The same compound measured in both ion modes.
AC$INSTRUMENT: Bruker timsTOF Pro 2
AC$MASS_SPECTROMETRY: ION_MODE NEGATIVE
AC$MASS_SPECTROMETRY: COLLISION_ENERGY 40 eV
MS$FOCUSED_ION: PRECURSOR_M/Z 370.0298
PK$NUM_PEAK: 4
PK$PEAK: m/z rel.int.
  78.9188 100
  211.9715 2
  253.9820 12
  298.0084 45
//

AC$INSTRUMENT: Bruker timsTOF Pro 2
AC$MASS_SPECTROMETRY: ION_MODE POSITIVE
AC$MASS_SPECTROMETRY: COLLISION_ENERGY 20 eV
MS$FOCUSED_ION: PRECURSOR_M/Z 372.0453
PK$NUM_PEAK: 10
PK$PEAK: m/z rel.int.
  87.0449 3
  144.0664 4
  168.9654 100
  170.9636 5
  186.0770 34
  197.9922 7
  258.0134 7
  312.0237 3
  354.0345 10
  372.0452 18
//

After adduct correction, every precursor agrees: 371.0371 from 370.0298 as [M-H]-; 371.0380 from 372.0453 as [M+H]+.
Formula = C15H18BrNO5
Fragments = from the [M+H]+ precursor, 354.0345 C15H17BrNO4+, 258.0134 C10H13BrNO2+, 197.9922 C8H9BrN+, 186.0770 C8H12NO4+, 168.9654 C7H6Br+
Smiles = O=C(O)CCN(Cc1cccc(Br)c1)C(=O)C1COCCO1
